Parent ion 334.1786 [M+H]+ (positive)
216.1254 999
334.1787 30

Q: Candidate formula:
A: C18H19N7
Q: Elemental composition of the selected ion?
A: C18H20N7+
Q: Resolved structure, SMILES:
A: Cc1ccn(-c2ccc(NCCCn3cnc4ccccc43)nn2)n1
Q: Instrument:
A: Bruker timsTOF Pro 2
Q: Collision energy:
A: 20 eV
Q: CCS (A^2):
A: 179.1
